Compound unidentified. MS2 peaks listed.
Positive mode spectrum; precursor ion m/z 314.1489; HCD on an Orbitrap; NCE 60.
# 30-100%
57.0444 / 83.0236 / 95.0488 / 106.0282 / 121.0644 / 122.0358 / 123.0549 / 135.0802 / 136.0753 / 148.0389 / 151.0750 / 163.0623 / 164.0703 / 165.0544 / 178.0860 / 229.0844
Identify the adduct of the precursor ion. [M+H]+
How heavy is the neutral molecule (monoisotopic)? 313.1426
Composition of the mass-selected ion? C17H20N3O3+
Propose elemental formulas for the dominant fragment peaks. 178.0860 C10H12NO2+; 164.0703 C9H10NO2+; 163.0623 C9H9NO2+; 136.0753 C8H10NO+; 121.0644 C8H9O+; 95.0488 C6H7O+; 83.0236 C3H3N2O+; 57.0444 C2H5N2+
Assignment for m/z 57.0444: C2H5N2+
Neutral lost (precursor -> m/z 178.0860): C7H8N2O
Elemental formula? C17H19N3O3
Unsaturation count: 10
Substructures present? methoxy; urea; benzene ring
Proposed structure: COc1ccc(C(C)=NNC(=O)Nc2ccccc2)c(OC)c1
